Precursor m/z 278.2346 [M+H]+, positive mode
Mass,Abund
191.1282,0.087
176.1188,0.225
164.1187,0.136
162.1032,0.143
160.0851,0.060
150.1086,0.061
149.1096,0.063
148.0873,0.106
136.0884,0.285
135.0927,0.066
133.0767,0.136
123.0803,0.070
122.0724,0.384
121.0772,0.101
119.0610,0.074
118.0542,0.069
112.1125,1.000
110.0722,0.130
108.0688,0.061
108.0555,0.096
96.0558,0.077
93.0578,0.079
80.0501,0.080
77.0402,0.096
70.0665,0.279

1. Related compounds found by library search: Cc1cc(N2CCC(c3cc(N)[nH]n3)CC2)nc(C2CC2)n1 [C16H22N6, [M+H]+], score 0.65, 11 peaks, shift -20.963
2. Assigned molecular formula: C15H27N5
3. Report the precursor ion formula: C15H28N5+
4. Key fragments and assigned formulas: 176.1188 C10H14N3+; 164.1187 C9H14N3+; 162.1032 C9H12N3+; 136.0884 C7H10N3+; 133.0767 C8H9N2+; 122.0724 C6H8N3+; 112.1125 C7H14N+; 70.0665 C4H8N+
5. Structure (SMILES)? C1CCC(c2cc(N3CCNCC3)[nH]n2)CN1CCC
6. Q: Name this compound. 1-[3-(1-propylpiperidin-3-yl)-1H-pyrazol-5-yl]piperazine
7. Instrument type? Bruker timsTOF Pro 2
8. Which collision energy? 60 eV
9. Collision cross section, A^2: 177.4
